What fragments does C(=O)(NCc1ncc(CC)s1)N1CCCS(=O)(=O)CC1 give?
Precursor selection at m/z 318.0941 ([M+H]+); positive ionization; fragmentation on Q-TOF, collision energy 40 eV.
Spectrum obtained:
strong (>30%): 126.0381 [C6H8NS+]
medium (5-30%): 99.0271 169.0436 [C7H9N2OS+]
weak (<5%): 150.0590 [C5H12NO2S+]
Ion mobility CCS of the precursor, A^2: 168.2
